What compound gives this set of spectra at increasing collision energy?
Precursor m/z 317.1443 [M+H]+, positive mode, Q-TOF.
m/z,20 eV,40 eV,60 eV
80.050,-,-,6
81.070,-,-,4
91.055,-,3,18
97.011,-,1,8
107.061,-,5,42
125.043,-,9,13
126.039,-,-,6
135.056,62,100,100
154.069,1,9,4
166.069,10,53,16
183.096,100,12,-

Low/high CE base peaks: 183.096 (C9H15N2S+) / 135.056 (C7H7N2O+).
Fragments	183.096 C9H15N2S+; 166.069 C9H12NS+; 135.056 C7H7N2O+; 125.043 C7H9S+; 107.061 C6H7N2+
Formula	C16H20N4OS
Smiles	Cc1nc2c(s1)CCCC2CNC(=O)Nc1cnccc1C
